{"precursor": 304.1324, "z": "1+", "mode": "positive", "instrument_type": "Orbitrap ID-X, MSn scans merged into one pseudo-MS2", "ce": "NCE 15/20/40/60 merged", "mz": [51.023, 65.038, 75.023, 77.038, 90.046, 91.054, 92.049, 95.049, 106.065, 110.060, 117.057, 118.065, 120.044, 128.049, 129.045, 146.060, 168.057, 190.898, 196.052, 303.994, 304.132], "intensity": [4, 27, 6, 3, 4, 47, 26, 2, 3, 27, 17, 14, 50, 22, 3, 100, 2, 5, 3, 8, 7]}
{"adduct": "[M+H]+", "neutral_mass": "303.1259", "candidate_formulas": "C12H21N3O4S (-0.5 ppm), C10H15F2N7O2 (-1.3 ppm), C20H17NO2 (-2.7 ppm); 18 CHNOPSFCl formulas within 5 ppm", "formula": "C20H17NO2", "diagnostic_ions": "91.054 = benzyl/tropylium; 77.038 = phenyl", "rdbe": "13", "smiles": "COc1ccc2ccccc2c1C=Nc1cccc(C(C)=O)c1", "name": "1-(3-{[(2-methoxy-1-naphthyl)methylene]amino}phenyl)ethanone"}
